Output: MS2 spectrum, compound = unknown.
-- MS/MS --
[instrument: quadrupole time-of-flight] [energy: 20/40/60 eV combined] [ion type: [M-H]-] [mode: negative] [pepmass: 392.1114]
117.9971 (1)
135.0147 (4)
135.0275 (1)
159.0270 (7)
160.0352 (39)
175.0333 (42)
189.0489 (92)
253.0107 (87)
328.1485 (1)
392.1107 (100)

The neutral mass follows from [M-H]- as 392.1114 + 1.0073 = 393.1187 Da.
formula_candidates=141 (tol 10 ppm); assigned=C18H23N3O3S2; error=+1.5 ppm; rdbe=9
Peak-by-peak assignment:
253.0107 C10H9N2O2S2-, loss of C8H13NO
175.0333 C9H7N2S-, loss of C9H15NO3S
Likely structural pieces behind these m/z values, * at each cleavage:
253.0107 *CS(=O)(=O)Cc1nnc(-c2ccccc2)s1
175.0333 *Cc1nnc(-c2ccccc2)s1
These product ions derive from CC1CCC(NC(=O)CS(=O)(=O)Cc2nnc(-c3ccccc3)s2)CC1, molecular formula C18H23N3O3S2.
